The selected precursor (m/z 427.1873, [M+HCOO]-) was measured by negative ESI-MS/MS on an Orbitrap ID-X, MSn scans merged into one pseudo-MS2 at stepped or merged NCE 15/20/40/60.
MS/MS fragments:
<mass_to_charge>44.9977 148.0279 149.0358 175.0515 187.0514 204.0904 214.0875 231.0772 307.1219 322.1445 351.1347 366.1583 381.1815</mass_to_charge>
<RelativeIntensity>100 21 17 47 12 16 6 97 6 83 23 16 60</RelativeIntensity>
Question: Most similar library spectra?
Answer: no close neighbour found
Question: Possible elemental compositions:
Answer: C22H26N2O4 (-0.4 ppm), C15H26N8O2S (-2.2 ppm), C23H27FN2S (+3.1 ppm); 35 CHNOPSFCl formulas within 5 ppm
Question: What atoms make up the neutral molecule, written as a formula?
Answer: C22H26N2O4
Question: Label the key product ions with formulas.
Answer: 381.1815 C22H25N2O4-, 366.1583 C21H22N2O4-, 351.1347 C20H19N2O4-, 322.1445 C20H20NO3-, 231.0772 C12H11N2O3-, 204.0904 C11H12N2O2-, 187.0514 C10H7N2O2-, 175.0515 C9H7N2O2-
Question: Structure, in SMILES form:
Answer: COc1ccc(CCC(=O)Nc2ccc(OC)c(N3CCCCC3=O)c2)cc1
